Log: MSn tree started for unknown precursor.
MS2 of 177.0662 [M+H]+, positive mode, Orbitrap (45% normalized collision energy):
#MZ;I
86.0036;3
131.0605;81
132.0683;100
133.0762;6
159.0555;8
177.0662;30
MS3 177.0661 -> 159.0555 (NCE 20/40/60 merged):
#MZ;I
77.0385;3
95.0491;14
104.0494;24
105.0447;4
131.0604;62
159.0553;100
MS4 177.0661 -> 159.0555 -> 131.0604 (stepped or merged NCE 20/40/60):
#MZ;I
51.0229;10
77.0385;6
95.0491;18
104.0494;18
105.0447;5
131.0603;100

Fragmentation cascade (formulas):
C9H9N2O2+ -(H2O)-> C9H7N2O+ -(CO)-> C8H7N2+
Question: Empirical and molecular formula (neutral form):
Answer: C9H8N2O2
Question: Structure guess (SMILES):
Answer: O=C(O)Cc1ccc2nc[nH]c2c1
